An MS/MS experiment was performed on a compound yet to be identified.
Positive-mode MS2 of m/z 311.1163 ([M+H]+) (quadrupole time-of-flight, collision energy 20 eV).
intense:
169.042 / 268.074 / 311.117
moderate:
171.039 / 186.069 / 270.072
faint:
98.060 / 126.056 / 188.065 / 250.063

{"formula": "C15H19ClN2O3", "smiles": "C(CNC(=O)C1CC(=O)N(C)C1)c1ccc(OC)cc1Cl", "name": "N-[2-(2-chloro-4-methoxyphenyl)ethyl]-1-methyl-5-oxopyrrolidine-3-carboxamide"}
